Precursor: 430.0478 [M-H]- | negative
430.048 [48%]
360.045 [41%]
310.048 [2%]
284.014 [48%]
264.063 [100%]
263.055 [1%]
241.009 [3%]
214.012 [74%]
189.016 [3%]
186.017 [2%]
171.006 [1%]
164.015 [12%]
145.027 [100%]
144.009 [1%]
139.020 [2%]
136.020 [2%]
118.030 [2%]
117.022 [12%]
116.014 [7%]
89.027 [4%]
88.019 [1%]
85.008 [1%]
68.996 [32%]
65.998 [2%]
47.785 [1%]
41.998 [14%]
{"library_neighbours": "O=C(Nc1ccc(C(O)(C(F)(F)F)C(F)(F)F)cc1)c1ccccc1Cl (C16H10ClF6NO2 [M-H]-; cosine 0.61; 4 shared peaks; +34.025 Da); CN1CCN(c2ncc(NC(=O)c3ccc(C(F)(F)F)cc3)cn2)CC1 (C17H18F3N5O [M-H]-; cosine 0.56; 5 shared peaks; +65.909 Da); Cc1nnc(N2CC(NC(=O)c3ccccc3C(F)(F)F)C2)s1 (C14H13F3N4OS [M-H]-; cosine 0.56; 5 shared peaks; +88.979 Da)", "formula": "C17H10F9NO2", "fragments": "214.012 C9H3F3NO2-; 145.027 C7H4F3-; 117.022 C7H3NO-; 116.014 C7H2NO-; 89.027 C6H3N-; 68.996 CF3-; 41.998 CNO-", "diagnostic_ions": "41.998 = cyanate", "smiles": "O=C(Nc1ccc(C(O)(C(F)(F)F)C(F)(F)F)cc1)c1ccc(C(F)(F)F)cc1", "instrument": "Orbitrap ID-X, MSn scans merged into one pseudo-MS2", "collision_energy": "NCE 20/40/45/60 merged"}
